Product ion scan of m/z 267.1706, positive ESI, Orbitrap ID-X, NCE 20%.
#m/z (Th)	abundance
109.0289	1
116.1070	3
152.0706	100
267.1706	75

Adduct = [M+H]+
Neutral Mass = 266.1630
Formula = C14H22N2O3
Groups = amide; tertiary amine; morpholine; furan
Smiles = Cc1occc1C(=O)NCCN1CCOC(C)(C)C1
